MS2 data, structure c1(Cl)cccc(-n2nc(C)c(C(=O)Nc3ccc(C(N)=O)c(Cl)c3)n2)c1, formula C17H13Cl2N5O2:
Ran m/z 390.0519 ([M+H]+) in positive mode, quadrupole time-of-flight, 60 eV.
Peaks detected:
220.028 100.0 <C10H7ClN3O+>
151.006 94.5 <C7H4ClN2+>
111.000 64.0 <C6H4Cl+>
123.995 24.2 <C6H3ClN+>
99.000 23.6
115.029 22.3 <C7H3N2+>
123.000 18.2 <C7H4Cl+>
137.016 15.3
116.036 12.4 <C7H4N2+>
154.989 12.3
139.009 9.9
179.984 7.7 <C8H3ClNO2+>
